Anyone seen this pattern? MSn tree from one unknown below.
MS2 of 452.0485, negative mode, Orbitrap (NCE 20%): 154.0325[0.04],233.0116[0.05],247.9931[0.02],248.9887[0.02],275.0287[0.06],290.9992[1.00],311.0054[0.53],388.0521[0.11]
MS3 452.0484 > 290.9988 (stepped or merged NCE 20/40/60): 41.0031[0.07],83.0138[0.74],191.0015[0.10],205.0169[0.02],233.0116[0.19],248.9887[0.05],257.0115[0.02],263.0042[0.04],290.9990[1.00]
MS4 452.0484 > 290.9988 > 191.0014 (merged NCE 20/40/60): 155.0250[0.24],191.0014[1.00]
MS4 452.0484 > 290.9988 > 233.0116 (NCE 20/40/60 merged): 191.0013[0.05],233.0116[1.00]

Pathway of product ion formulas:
C19H16ClFN3O5S- -(C6H11NO2S)-> C13H5ClFN2O3-
Adduct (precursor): [M-H]-
What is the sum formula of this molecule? C19H17ClFN3O5S
Suggested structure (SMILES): Cc1onc(-c2c(F)cccc2Cl)c1C(=O)NC1C(=O)N2C1SC(C)(C)C2C(=O)O
What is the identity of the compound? Flucloxacillin
